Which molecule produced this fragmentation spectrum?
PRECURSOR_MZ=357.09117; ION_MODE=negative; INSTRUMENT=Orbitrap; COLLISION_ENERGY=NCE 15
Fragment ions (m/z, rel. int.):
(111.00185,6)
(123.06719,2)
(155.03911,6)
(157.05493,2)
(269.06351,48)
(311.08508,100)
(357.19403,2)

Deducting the [M+HCOO]- adduct from the precursor gives 357.09117 - 44.9982 = 312.0930 Da.
5 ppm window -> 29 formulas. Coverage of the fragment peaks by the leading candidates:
C9H20N4O4S2 +1.2 ppm, 100%
C12H17ClN6S +1.8 ppm, 100%
C10H16N8S2 -3.1 ppm, 100%
C11H22Cl2N4S -4.0 ppm, 100%
Rather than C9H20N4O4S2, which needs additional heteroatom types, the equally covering C10H16N8S2 is selected (-3.1 ppm, RDBE 7).
The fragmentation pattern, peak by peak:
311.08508 C10H15N8S2-, loss of formic acid from the adduct (CH2O2)
269.06351 C9H13N6S2-, loss of C2H4N2O2
155.03911 C5H7N4S-, loss of C6H10N4O2S
111.00185 C4H3N2S-, loss of C7H14N6O2S
Assign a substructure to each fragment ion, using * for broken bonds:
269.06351 *C(=NC)NCCSCc1csc(N=C(N)N)n1
155.03911 *Cc1csc(N=C(N)N)n1
What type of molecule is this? Thiazoles
Answer: Tiotidine; C10H16N8S2; CN=C(NC#N)NCCSCc1csc(N=C(N)N)n1
